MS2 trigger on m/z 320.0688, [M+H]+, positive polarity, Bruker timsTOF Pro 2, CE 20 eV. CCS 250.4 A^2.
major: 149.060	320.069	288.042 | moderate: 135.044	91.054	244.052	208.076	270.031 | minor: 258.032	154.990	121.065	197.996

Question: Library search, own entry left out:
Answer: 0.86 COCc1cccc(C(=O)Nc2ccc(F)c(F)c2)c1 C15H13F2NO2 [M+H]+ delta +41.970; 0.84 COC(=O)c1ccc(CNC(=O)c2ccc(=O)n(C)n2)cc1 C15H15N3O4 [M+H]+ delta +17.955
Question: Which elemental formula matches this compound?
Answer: C16H14ClNO4
Question: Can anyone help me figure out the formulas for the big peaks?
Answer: 288.042 C15H11ClNO3+, 149.060 C9H9O2+, 135.044 C8H7O2+
Question: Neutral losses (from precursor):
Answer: CH4O (methanol) to 288.042
Question: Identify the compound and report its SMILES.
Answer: c1cc(NC(=O)c2cccc(COC)c2)cc(Cl)c1C(=O)O
